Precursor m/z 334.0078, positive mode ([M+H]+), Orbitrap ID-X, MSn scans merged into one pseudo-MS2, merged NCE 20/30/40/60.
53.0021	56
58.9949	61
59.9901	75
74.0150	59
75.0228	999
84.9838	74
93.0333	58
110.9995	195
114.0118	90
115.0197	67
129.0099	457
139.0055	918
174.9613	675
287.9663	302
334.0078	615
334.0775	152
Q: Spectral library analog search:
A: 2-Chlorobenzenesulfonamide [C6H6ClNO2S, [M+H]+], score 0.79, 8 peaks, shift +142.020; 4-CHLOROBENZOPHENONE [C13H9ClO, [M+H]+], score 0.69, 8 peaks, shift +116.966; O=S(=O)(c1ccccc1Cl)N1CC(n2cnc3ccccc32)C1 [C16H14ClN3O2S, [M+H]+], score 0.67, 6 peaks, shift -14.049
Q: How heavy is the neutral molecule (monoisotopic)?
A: 333.0009
Q: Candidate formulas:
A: C11H12ClN3O3S2 (-1.0 ppm), C13H13Cl2NO3S (+3.6 ppm), C14H5F2N3O3S (-4.3 ppm); 51 CHNOPSFCl formulas within 5 ppm
Q: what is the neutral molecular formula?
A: C11H12ClN3O3S2
Q: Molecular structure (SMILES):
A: CCOCc1nnc(NS(=O)(=O)c2ccc(Cl)cc2)s1
